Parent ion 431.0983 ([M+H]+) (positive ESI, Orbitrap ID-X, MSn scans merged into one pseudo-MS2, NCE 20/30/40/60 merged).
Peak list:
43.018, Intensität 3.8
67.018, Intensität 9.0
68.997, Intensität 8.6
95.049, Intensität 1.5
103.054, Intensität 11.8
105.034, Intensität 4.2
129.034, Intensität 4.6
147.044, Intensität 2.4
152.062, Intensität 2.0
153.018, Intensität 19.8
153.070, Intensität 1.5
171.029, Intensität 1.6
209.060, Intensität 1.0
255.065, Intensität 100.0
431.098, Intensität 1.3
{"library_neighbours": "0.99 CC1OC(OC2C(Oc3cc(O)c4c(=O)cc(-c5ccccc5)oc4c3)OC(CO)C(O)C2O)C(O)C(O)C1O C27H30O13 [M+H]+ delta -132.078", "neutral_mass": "430.0900", "candidate_formulas": "C20H22ClF2O4P (-0.5 ppm), C9H16ClF5N8O4 (+1.6 ppm), C16H28Cl2N2O3S2 (-1.9 ppm), C21H18O10 (+2.4 ppm); 152 CHNOPSFCl formulas within 5 ppm", "formula": "C21H18O10", "rdbe": "13", "class": "Flavonoids / Flavonoid glycosides", "np_class": "Shikimates and Phenylpropanoids > Flavonoids > Flavones", "smiles": "O=C(O)C1OC(Oc2cc(O)c3c(=O)cc(-c4ccccc4)oc3c2)C(O)C(O)C1O", "name": "Chrysin 7-glucuronide", "main_genus": "Scutellaria"}
